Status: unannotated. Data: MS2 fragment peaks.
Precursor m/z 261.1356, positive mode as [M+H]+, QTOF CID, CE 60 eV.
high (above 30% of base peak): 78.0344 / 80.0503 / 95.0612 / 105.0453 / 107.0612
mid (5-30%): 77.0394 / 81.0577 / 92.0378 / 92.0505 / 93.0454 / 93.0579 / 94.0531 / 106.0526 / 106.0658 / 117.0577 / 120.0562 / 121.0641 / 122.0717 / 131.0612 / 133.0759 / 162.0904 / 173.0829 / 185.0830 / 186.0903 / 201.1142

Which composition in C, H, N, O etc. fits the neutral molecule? C13H16N4O2
Connectivity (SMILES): COC(=O)C1CCn2c(nnc2-c2cccn2C)C1
